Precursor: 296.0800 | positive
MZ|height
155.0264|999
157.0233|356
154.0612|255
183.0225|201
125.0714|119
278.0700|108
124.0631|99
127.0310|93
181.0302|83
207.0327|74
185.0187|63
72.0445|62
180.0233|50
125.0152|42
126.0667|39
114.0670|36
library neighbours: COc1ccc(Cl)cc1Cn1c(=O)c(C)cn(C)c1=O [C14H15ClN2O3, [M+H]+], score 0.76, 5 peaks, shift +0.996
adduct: [M+H]+
neutral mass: 295.0724
candidate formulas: C13H14ClN3O3 (+1.2 ppm), C11H13N5O3S (-4.0 ppm), C11H19ClNO4P (-4.4 ppm), C9H7F2N9O (-4.9 ppm), C12H11F2N5S (+8.1 ppm); 42 CHNOPSFCl formulas within 10 ppm
formula: C13H14ClN3O3
neutral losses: H2O (water) to 278.0700
smiles: CCc1nonc1NC(=O)COc1ccc(Cl)c(C)c1
instrument: Bruker timsTOF Pro 2
collision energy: 20 eV
ccs: 167.4
